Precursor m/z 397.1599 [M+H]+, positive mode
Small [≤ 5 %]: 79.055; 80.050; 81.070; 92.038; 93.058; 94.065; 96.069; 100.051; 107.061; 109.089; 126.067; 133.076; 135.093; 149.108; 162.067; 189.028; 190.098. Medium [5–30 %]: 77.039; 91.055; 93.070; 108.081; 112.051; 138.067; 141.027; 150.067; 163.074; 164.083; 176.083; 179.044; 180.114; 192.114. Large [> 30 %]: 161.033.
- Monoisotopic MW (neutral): 396.1522
- Candidate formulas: C17H19F3N6O2 (+1.2 ppm), C17H27F2O6P (+3.3 ppm), C22H21F5O (+3.5 ppm); 129 CHNOPSFCl formulas within 10 ppm
- Molecular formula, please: C17H19F3N6O2
- Does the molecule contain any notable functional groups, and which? amide; pyrrolidine; pyrimidine; trifluoromethyl
- Identify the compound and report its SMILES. Cc1cc(C(F)(F)F)nc(C(=O)N2CCC(C3CC3)C2c2n[nH]c(=O)n2C)n1
- Instrument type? Bruker timsTOF Pro 2
- Collision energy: 60 eV
- Collision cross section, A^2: 183.6
